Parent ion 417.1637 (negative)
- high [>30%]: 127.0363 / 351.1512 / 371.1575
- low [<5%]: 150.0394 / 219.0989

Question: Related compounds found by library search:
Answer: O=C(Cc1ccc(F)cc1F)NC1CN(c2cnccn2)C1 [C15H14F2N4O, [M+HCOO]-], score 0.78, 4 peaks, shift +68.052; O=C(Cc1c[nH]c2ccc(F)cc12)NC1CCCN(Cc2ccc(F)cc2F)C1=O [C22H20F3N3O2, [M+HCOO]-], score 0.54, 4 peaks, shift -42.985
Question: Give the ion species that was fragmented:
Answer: [M+HCOO]-
Question: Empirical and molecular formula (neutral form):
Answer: C21H22F2N2O2
Question: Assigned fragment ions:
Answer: 371.1575 C21H21F2N2O2-; 351.1512 C21H20FN2O2-; 127.0363 C7H5F2-
Question: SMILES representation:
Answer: O=C(Cc1cccc(F)c1F)NC1CCN(C(=O)CCc2ccccc2)C1
Question: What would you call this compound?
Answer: 2-(2,3-difluorophenyl)-N-[1-(3-phenylpropanoyl)pyrrolidin-3-yl]acetamide
Question: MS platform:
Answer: Bruker timsTOF Pro 2
Question: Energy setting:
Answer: 20 eV
Question: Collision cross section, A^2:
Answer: 200.7
